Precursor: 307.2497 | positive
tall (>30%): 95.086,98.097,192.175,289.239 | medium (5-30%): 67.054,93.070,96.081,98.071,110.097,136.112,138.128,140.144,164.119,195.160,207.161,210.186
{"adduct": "[M+H]+", "formula": "C17H30N4O", "fragments": "289.239 C17H29N4+; 207.161 C11H19N4+; 195.160 C10H19N4+; 192.175 C13H22N+; 110.097 C7H12N+; 98.097 C6H12N+; 96.081 C6H10N+; 95.086 C7H11+", "name": "1-({3-[(3,5-dimethyl-1H-1,2,4-triazol-1-yl)methyl]piperidin-1-yl}methyl)cyclohexan-1-ol", "smiles": "Cc1nc(C)n(CC2CCCN(CC3(O)CCCCC3)C2)n1", "instrument": "Bruker timsTOF Pro 2", "collision_energy": "40 eV", "ccs": "170.3"}
